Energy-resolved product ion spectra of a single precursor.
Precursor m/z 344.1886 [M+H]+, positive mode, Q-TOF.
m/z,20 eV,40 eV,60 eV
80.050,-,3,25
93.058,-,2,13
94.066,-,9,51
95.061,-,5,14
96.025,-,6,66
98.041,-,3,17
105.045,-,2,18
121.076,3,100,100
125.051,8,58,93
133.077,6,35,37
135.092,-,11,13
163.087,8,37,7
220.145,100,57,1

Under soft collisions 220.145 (C12H18N3O+) leads; under hard collisions 121.076 (C7H9N2+) leads.
Formula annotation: C18H22FN5O. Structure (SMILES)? Cn1cc(C2C(CNc3ccc(F)cn3)CCC(=O)N2C2CC2)cn1.
